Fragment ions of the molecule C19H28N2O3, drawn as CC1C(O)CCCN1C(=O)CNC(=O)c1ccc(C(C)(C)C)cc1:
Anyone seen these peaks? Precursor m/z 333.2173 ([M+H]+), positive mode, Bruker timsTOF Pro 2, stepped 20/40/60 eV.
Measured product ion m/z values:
218.118 18
161.097 100
146.074 11
118.078 9
116.108 64
105.071 6
98.097 20
91.055 5
CCS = 192.2
